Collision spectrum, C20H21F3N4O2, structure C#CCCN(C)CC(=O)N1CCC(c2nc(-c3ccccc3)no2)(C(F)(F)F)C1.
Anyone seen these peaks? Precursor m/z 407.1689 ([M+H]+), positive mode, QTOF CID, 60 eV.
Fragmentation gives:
68.0498 5
77.0387 12
79.0543 9
80.0495 78
81.0574 100
83.0728 9
94.0653 21
96.0808 45
131.0608 23
150.0534 4
